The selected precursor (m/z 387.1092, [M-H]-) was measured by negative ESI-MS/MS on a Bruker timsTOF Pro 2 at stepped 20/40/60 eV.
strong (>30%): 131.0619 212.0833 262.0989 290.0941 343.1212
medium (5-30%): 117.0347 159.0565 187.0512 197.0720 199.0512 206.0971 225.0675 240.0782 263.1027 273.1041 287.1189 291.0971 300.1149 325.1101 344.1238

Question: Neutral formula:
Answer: C21H16N4O4
Question: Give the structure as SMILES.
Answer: Cc1cccc2c1N1C(=O)CCC1(C(=O)O)n1nc(-c3ccccc3)c(=O)nc1-2
